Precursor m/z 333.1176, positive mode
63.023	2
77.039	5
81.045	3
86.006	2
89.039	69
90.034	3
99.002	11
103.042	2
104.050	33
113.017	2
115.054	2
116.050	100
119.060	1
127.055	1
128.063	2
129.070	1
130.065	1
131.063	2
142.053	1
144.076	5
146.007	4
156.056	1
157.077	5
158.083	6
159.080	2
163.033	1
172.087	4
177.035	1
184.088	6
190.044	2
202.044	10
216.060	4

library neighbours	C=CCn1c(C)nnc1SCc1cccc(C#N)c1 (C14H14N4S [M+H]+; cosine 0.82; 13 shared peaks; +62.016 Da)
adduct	[M+H]+
candidate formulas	C19H16N4S (+2.3 ppm), C21H14F2N2 (-6.6 ppm), C11H15ClF2N8 (+8.1 ppm), C11H23F2N2O3PS (-9.6 ppm); 70 CHNOPSFCl formulas within 10 ppm
formula	C19H16N4S
fragments	216.060 C11H10N3S+, 202.044 C10H8N3S+, 184.088 C11H10N3+, 146.007 C8H4NS+, 116.050 C8H6N+, 104.050 C7H6N+, 89.039 C7H5+, 77.039 C6H5+
smiles	C=CCn1c(SCc2ccc(C#N)cc2)nnc1-c1ccccc1
instrument	Bruker timsTOF Pro 2
collision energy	60 eV
ccs	181.7
